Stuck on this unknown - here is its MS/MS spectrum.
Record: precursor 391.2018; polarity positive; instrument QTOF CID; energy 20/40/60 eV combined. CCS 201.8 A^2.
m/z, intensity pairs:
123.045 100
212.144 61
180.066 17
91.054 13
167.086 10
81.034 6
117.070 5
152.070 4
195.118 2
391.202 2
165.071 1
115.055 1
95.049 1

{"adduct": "[M+H]+", "formula": "C24H26N2O3", "smiles": "Cc1cc(C(=O)NCC(=O)NCCC(c2ccccc2)c2ccccc2)c(C)o1"}
